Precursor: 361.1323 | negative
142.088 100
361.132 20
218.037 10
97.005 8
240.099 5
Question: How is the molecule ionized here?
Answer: [M-H]-
Question: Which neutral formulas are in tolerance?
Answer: C17H19FN4O4 (+1.5 ppm), C10H27N4O6PS (+1.9 ppm), C13H18N10OS (+2.8 ppm), C15H19ClN8O (+7.0 ppm), C10H24F2N6O2S2 (+7.1 ppm); 96 CHNOPSFCl formulas within 10 ppm
Question: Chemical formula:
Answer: C17H19FN4O4
Question: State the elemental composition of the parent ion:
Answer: C17H18FN4O4-
Question: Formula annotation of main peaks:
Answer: 218.037 C10H5FN3O2-, 142.088 C7H12NO2-
Question: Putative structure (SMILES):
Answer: O=C(O)CC1CCCN(C(=O)NCc2nc(-c3cccc(F)c3)no2)C1
Question: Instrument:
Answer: Bruker timsTOF Pro 2
Question: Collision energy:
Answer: 20/40/60 eV combined
Question: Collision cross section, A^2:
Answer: 190.0
